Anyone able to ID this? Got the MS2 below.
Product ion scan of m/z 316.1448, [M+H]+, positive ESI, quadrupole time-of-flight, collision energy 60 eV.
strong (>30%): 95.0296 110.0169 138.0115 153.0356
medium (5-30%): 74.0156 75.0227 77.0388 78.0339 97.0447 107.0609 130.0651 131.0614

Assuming [M+H]+, what neutral mass results? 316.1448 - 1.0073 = 315.1375 Da.
35 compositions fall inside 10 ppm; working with C17H18FN3O2 (-2.5 ppm; RDBE 10).
Observed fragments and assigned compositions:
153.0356 C8H6FO2+, loss of C9H13N3
97.0447 C6H6F+, loss of C11H13N3O2
95.0296 C6H4F+, loss of C11H15N3O2
78.0339 C5H4N+, loss of C12H15FN2O2
75.0227 C6H3+, loss of C11H16FN3O2
Verdict: COc1ccc(F)cc1C(=O)NC1CCN(c2ccccn2)C1 (formula C17H18FN3O2).
